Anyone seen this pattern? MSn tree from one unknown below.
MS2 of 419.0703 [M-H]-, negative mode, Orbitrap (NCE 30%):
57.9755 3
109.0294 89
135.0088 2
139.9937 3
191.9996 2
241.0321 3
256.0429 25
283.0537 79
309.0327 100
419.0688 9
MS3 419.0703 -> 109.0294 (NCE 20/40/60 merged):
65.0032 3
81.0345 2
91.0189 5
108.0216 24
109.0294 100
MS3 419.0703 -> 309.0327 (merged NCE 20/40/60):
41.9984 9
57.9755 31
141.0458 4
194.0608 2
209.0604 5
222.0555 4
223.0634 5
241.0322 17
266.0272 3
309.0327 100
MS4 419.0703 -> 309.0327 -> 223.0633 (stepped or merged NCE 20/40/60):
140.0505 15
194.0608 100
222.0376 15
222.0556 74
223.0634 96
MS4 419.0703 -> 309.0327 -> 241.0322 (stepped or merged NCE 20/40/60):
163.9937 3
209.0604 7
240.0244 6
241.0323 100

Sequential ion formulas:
C22H15N2O5S- -(C16H10N2O3S)-> C6H5O2-
C22H15N2O5S- -(C6H6O2)-> C16H9N2O3S-
Formula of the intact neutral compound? C22H16N2O5S. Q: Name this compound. COH29. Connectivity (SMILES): O=C(Nc1nc(-c2ccc(O)c(O)c2)c(-c2ccccc2)s1)c1ccc(O)c(O)c1.
